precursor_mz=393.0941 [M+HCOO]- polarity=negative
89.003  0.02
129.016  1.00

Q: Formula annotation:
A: C14H18F2N2O4S
Q: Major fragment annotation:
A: 129.016 C6H3F2O-
Q: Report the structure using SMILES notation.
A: CS(=O)(=O)C1CCN(C(=O)NCCOc2ccc(F)cc2F)C1
Q: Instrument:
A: Bruker timsTOF Pro 2
Q: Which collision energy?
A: 40 eV
Q: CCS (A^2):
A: 186.3
